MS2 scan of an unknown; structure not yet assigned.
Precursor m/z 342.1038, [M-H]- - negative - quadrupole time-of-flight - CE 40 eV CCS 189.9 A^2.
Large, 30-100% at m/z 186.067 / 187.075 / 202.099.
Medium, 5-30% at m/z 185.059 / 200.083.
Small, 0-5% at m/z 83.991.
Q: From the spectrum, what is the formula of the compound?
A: C16H17N5O2S
Q: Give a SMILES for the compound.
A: COc1cccc(-c2cc(NC(=O)NCc3nccs3)n(C)n2)c1
